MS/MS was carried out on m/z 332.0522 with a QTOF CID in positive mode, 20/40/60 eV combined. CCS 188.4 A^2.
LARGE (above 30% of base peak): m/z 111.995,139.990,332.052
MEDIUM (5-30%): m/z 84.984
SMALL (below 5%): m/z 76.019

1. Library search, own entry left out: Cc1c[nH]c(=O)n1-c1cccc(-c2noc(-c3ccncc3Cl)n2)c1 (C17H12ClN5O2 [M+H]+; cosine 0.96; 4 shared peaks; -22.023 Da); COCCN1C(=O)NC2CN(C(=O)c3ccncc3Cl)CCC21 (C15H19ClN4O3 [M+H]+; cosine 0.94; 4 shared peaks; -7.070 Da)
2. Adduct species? [M+H]+
3. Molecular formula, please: C12H9ClF3N5O
4. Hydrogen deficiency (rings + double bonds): 9
5. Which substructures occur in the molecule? amide, pyridine, trifluoromethyl, aryl chloride
6. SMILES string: O=C(c1ccncc1Cl)N1CCn2c(nnc2C(F)(F)F)C1
7. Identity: 3-chloro-4-[3-(trifluoromethyl)-5H,6H,7H,8H-[1,2,4]triazolo[4,3-a]pyrazine-7-carbonyl]pyridine
